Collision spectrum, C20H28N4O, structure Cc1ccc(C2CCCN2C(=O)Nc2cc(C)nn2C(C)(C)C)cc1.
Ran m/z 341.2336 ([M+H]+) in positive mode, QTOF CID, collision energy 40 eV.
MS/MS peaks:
**strong [30-100%]** 145.102 [C11H13+] 124.051 [C5H6N3O+]
**medium [5-30%]** 98.072 [C4H8N3+] 130.078 [C10H10+] 105.070 [C8H9+] 117.070 [C9H9+]
**weak [0-5%]** 162.129 [C11H16N+] 143.087 [C11H11+] 153.078 [C6H9N4O+] 91.055 [C7H7+] 285.172 [C16H21N4O+] 129.071 [C10H9+]
Collision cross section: 184.0
